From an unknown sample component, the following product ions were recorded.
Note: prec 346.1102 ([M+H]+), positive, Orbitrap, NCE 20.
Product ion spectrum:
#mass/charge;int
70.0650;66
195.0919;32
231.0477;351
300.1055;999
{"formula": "C18H19NO4S", "smiles": "Cc1ccc(-c2ccc(S(=O)(=O)N3CCCC3C(=O)O)cc2)cc1", "name": "((4'-methyl-[1,1'-biphenyl]-4-yl)sulfonyl)proline"}
